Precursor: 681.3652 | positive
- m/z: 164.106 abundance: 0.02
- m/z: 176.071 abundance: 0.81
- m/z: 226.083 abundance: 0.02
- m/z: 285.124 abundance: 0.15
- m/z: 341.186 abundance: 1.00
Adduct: [2M+H]+
Neutral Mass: 340.1787
Formula: C20H24N2O3
Fragments: 341.186 C20H25N2O3+, 285.124 C16H17N2O3+, 176.071 C10H10NO2+
Rdbe: 10
Name: N-(5-tert-butyl-2-hydroxyphenyl)-4-(acetamidomethyl)benzamide
Smiles: CC(=O)NCc1ccc(C(=O)Nc2cc(C(C)(C)C)ccc2O)cc1
Instrument: Bruker timsTOF Pro 2
Collision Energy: 20/40/60 eV combined
Ccs: 261.9
